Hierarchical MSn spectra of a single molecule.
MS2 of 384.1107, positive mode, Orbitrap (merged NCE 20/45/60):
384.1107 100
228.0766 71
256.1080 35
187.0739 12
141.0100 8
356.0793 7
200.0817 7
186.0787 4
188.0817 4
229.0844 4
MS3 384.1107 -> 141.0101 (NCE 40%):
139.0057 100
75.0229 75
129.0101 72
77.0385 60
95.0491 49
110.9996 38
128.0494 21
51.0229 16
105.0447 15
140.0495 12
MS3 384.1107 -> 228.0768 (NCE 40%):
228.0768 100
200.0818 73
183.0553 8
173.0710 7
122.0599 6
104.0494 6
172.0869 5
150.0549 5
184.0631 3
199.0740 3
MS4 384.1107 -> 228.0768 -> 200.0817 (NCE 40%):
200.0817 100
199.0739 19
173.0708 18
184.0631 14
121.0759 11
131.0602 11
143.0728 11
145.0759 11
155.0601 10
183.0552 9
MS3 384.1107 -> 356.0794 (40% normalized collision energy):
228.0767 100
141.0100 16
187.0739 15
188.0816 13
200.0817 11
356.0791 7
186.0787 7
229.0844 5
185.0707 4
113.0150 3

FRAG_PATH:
C20H19ClN3O3+ -(C13H13N3O2)-> C7H6ClO+
C20H19ClN3O3+ -(C8H9ClO)-> C12H10N3O2+ -(CO)-> C11H10N3O+
C20H19ClN3O3+ -(C2H4)-> C18H15ClN3O3+
{"adduct": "[M+H]+", "formula": "C20H18ClN3O3", "smiles": "CCOc1ccc(-c2cccc(NC(=O)COc3ccc(Cl)cc3)c2)nn1"}
